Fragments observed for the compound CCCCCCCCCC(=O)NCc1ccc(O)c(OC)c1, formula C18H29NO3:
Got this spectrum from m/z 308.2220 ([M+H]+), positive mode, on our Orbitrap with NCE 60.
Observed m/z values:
mz,intensity
94.041,66
122.036,202
137.059,999
